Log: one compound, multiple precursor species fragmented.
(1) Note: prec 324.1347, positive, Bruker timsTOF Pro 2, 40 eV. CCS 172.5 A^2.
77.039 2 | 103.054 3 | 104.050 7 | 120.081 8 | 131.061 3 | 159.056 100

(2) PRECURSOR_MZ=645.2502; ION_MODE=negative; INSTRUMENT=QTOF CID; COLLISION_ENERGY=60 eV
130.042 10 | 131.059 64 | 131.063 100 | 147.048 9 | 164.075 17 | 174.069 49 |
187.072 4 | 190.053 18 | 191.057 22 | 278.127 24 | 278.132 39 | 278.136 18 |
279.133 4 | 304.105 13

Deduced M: 323.1274 from 324.1347 as [M+H]+; 323.1287 from 645.2502 as [2M-H]-.
Which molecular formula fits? C18H17N3O3
Main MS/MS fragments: from the [M+H]+ precursor, 159.056 C9H7N2O+, 131.061 C8H7N2+, 120.081 C8H10N+
SMILES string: C(Cc1ccccc1)(NC(=O)c1n[nH]c2ccc(C)cc12)C(=O)O
